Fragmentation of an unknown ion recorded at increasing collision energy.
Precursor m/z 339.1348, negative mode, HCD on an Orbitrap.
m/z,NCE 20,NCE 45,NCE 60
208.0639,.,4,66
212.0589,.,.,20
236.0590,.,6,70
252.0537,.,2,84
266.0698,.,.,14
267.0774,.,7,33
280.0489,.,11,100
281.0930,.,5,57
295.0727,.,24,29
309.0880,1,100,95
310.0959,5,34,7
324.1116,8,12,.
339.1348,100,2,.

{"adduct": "[M-H]-", "formula": "C19H20N2O4", "smiles": "CCOc1ccc(-c2[nH]ncc2-c2ccc(OC)c(OC)c2)c(O)c1"}
